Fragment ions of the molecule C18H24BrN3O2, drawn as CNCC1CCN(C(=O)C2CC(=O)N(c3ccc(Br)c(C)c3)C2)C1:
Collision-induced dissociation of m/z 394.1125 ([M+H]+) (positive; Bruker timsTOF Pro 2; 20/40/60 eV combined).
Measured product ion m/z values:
m/z 394.112 intensiteit 987, m/z 197.992 intensiteit 1000, m/z 197.129 intensiteit 512, m/z 166.087 intensiteit 22, m/z 154.087 intensiteit 22, m/z 128.071 intensiteit 26, m/z 119.074 intensiteit 106, m/z 118.066 intensiteit 96, m/z 98.097 intensiteit 21, m/z 84.082 intensiteit 24
